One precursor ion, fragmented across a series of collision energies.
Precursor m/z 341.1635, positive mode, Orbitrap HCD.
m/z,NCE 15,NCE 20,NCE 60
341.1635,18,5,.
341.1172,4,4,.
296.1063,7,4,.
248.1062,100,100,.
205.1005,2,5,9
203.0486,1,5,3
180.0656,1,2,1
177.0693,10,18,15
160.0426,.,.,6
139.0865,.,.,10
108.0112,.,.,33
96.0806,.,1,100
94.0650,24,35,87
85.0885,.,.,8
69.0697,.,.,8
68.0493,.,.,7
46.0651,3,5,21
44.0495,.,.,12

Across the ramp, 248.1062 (C9H18N3O3S+) is the base peak at the low end and 96.0806 (C6H10N+) at the high end.
{"adduct": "[M+H]+", "fragments": "248.1062 C9H18N3O3S+, 177.0693 C6H13N2O2S+, 139.0865 C7H11N2O+, 108.0112 C2H6NO2S+, 96.0806 C6H10N+, 94.0650 C6H8N+, 46.0651 C2H8N+, 44.0495 C2H6N+", "formula": "C15H24N4O3S", "smiles": "CN(C)S(=O)(=O)N1CCC(CNC(=O)Nc2ccccc2)CC1"}
